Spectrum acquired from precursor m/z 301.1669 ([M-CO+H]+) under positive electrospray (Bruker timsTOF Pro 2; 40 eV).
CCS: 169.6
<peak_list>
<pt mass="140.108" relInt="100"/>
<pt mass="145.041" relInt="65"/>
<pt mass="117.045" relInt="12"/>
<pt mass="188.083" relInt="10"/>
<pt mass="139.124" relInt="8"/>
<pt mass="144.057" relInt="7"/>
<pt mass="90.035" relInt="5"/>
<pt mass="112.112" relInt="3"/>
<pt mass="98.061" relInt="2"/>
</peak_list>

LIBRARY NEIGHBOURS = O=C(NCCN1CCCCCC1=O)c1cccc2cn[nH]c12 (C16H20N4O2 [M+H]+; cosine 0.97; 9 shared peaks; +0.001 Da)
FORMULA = C17H20N4O3
FRAGMENTS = 144.057 C8H6N3+; 140.108 C8H14NO+; 90.035 C6H4N+
GROUPS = carboxylic acid, amide, benzene ring, piperidine
SMILES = O=C(O)CCC1CCCN(C(=O)c2ccc(-n3cnnc3)cc2)C1
NAME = 3-{1-[4-(4H-1,2,4-triazol-4-yl)benzoyl]piperidin-3-yl}propanoic acid
